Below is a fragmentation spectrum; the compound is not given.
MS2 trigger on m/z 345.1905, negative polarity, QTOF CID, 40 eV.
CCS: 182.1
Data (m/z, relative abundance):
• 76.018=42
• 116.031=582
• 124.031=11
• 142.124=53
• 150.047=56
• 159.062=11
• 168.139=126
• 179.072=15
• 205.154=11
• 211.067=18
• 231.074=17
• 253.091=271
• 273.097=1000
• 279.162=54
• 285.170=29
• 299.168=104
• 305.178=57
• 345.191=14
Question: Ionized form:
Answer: [M-H]-
Question: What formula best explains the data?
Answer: C16H25F3N4O
Question: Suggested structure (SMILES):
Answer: CCCC(CCC)C(=O)NCc1nnc2n1CCC(C(F)(F)F)C2
